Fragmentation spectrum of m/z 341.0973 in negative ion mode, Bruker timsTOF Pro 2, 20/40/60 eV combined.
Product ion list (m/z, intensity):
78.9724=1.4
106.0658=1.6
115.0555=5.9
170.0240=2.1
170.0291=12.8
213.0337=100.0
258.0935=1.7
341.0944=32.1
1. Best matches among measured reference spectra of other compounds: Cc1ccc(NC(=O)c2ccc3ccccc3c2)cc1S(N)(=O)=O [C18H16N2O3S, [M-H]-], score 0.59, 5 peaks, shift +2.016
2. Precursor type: [M-H]-
3. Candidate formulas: C18H18N2O3S (+2.2 ppm), C7H19Cl2F3N8 (-4.7 ppm), C15H22N2O3S2 (-7.6 ppm); 88 CHNOPSFCl formulas within 10 ppm
4. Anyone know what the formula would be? C18H18N2O3S
5. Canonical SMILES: Cc1ccc(S(N)(=O)=O)c(C(=O)NC2C3Cc4ccccc4C32)c1
